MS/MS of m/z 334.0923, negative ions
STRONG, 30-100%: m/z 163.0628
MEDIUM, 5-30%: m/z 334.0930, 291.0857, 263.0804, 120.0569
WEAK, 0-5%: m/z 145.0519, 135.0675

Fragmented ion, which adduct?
[M-H]-
Formula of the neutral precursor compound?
C15H12F3N5O
Report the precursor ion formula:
C15H11F3N5O-
Which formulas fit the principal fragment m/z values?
120.0569 C6H6N3-
Predicted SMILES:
FC(F)(F)c1cccc(-c2noc(C3CCCc4[nH]nnc43)n2)c1
Assigned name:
4-{3-[3-(trifluoromethyl)phenyl]-1,2,4-oxadiazol-5-yl}-4,5,6,7-tetrahydro-1H-1,2,3-benzotriazole
Instrument:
Bruker timsTOF Pro 2
Which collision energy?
20 eV
Collision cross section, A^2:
174.9
